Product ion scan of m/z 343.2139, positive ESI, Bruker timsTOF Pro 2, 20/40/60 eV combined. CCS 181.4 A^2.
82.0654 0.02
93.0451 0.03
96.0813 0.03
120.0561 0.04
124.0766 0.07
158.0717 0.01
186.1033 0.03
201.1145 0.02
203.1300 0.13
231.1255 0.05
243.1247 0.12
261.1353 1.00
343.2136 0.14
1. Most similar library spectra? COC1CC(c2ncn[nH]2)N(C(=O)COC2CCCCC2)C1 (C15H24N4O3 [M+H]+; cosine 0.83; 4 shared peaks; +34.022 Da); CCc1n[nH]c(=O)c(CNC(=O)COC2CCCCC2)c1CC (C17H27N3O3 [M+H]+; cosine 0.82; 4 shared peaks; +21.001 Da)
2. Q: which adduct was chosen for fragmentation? [M+H]+
3. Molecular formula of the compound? C19H26N4O2
4. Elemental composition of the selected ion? C19H27N4O2+
5. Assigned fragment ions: 261.1353 C13H17N4O2+, 243.1247 C13H15N4O+, 231.1255 C12H15N4O+, 203.1300 C11H15N4+, 124.0766 C7H10NO+
6. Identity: 2-(cyclohexyloxy)-1-(4-{[1,2,4]triazolo[4,3-a]pyridin-3-yl}piperidin-1-yl)ethan-1-one
7. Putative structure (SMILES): n12ccccc1nnc2C1CCN(C(=O)COC2CCCCC2)CC1
